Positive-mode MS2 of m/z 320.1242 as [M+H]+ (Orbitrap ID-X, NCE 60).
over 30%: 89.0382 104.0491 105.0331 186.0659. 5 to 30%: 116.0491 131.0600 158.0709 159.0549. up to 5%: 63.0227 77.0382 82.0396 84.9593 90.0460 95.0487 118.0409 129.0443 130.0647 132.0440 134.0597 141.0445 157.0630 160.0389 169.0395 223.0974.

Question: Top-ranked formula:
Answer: C16H13N7O
Question: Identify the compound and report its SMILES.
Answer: O=C(Nc1ccnc2ccnn12)c1ccc(Cn2cncn2)cc1
